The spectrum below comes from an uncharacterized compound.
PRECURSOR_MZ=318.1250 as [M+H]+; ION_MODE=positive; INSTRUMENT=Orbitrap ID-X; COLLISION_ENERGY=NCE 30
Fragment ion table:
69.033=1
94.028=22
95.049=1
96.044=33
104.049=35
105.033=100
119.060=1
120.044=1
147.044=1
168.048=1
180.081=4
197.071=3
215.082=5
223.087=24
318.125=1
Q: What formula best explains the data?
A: C19H15N3O2
Q: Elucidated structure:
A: O=C(NN=C(N=Cc1ccco1)c1ccccc1)c1ccccc1
